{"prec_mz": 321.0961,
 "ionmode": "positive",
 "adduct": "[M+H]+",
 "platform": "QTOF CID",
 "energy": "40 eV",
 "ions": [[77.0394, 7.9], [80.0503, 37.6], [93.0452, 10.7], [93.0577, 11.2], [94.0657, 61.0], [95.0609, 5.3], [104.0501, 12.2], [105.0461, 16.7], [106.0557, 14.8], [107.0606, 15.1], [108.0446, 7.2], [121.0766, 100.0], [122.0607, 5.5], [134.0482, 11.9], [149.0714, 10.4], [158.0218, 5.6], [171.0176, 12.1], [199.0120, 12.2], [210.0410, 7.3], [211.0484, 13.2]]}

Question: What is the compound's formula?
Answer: C15H11F3N4O
Question: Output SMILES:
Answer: c1(-c2noc(C3CC3c3cnn(C)c3)n2)cc(F)c(F)c(F)c1
